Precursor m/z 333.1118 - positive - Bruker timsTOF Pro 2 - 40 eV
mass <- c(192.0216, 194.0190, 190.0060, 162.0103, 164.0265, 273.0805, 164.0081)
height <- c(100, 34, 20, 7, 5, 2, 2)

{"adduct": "[M+H]+", "neutral_mass": "332.1040", "candidate_formulas": "C13H26ClFO2S2 (-0.5 ppm), C21H16O4 (-1.0 ppm), C16H17ClN4O2 (+1.6 ppm), C15H17N4O3P (+2.1 ppm), C19H13FN4O (-8.5 ppm); 81 CHNOPSFCl formulas within 10 ppm", "formula": "C16H17ClN4O2", "fragments": "192.0216 C10H7ClNO+, 190.0060 C10H5ClNO+, 164.0265 C9H7ClN+, 162.0103 C9H5ClN+", "rdbe": "10", "smiles": "c1ccc2c(C(=O)N3CCC(NC(N)=O)CC3)ccc(Cl)c2n1"}
